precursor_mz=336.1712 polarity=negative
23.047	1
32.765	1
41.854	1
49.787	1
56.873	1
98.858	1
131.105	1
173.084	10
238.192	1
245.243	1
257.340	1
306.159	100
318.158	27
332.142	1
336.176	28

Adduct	[M-H]-
Formula	C20H23N3O2
Precursor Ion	C20H22N3O2-
Neutral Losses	H2O (water) to 318.158; CH2O (formaldehyde) to 306.159
Rdbe	11
Smiles	CC(C)(C)c1ccc2[nH]c(C(=O)NC(CO)c3cccnc3)cc2c1
Name	5-tert-butyl-N-[2-hydroxy-1-(pyridin-3-yl)ethyl]-1H-indole-2-carboxamide
Instrument	Bruker timsTOF Pro 2
Collision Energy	20 eV
Ccs	202.4
